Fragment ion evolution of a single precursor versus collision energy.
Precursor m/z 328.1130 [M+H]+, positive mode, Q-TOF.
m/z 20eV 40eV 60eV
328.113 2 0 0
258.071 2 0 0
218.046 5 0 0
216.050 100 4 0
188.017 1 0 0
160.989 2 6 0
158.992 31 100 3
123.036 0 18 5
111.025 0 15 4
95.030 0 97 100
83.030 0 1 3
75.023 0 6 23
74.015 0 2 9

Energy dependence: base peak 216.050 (C9H11FNO2S+) at low CE -> 95.030 (C6H4F+) at high CE.
1. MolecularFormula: C14H18FN3O3S
2. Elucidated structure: CCCc1nc(CN(CC)S(=O)(=O)c2ccccc2F)no1
